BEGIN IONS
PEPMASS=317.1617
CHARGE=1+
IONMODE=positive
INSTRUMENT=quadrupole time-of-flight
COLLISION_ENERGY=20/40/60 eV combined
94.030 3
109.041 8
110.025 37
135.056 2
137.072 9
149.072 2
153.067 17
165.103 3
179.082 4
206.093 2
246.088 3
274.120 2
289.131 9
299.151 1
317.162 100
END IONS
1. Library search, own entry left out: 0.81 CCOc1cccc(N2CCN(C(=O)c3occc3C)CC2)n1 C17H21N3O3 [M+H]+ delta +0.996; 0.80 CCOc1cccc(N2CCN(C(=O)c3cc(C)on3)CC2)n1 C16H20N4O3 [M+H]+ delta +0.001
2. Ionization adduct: [M+H]+
3. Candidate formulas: C13H27ClF2N2S (-2.3 ppm), C16H20N4O3 (+2.8 ppm), C14H17FN8 (-5.1 ppm), C9H17FN10O2 (+7.7 ppm), C16H23ClF2N2 (+8.4 ppm); 36 CHNOPSFCl formulas within 10 ppm
4. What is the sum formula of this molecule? C16H20N4O3
5. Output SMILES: CCOc1cccc(N2CCN(C(=O)c3ncoc3C)CC2)n1
